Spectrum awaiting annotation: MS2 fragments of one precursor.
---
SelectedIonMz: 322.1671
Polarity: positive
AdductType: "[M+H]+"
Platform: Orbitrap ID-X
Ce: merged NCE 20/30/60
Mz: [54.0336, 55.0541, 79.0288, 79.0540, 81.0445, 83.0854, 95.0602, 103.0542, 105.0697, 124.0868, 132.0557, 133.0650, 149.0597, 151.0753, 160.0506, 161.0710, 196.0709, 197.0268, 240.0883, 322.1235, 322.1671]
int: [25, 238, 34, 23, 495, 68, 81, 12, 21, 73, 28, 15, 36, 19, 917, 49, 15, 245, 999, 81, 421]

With [M+H]+ as the ion type, we get M = 322.1671 - 1.0073 = 321.1598.
The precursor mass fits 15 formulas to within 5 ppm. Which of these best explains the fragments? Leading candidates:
C10H21ClFN9 +1.8 ppm, 90%
C18H19N5O +2.7 ppm, 91%
C10H23N7O3S +4.7 ppm, 88%
We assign C18H19N5O, which fits the MS/MS peaks best (+2.7 ppm; RDBE = 12).
Given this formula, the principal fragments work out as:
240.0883 C12H10N5O+, loss of C6H10
160.0506 C8H6N3O+, loss of C10H14N2
83.0854 C6H11+, loss of C12H9N5O
81.0445 C4H5N2+, loss of C14H15N3O
79.0288 C4H3N2+, loss of C14H17N3O
55.0541 C4H7+, loss of C14H13N5O
Observed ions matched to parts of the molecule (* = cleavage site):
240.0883 *n1c(NC(=O)c2ccncn2)nc2ccccc21
160.0506 *C(=O)Nc1nc2ccccc2n1*
83.0854 *C1CCCCC1
81.0445 *c1ccncn1
With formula C18H19N5O, the structure that explains the spectrum is O=C(Nc1nc2ccccc2n1C1CCCCC1)c1ccncn1.
